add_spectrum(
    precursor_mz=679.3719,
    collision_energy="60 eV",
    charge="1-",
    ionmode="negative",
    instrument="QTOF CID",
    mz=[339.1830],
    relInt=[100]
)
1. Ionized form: [2M-H]-
2. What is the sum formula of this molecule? C19H24N4O2
